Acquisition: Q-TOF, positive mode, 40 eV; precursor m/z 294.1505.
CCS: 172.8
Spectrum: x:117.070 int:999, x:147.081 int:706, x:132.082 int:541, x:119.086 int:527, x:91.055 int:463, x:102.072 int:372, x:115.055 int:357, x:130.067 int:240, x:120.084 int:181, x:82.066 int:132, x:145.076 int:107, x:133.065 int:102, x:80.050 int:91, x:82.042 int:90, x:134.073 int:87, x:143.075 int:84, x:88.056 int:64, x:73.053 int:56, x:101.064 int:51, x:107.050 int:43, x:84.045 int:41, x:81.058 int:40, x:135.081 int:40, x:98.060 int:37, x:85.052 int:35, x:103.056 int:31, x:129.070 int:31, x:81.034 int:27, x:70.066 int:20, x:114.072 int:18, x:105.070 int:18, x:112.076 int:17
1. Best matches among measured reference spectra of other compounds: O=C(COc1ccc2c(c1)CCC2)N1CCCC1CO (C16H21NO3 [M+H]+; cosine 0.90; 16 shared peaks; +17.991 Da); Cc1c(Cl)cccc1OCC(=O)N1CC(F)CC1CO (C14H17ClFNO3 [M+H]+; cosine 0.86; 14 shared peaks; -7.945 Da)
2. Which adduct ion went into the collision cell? [M+H]+
3. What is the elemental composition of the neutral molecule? C16H20FNO3
4. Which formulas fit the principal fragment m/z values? 147.081 C10H11O+, 132.082 C6H11FNO+, 130.067 C6H9FNO+, 119.086 C9H11+, 117.070 C9H9+, 115.055 C9H7+, 102.072 C5H9FN+, 91.055 C7H7+
5. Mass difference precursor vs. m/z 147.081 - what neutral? C6H10FNO2
6. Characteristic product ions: 91.055 = benzyl/tropylium
7. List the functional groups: amide, alcohol, benzene ring, pyrrolidine
8. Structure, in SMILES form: OCC1CC(F)CN1C(=O)COc1ccc2c(c1)CCC2
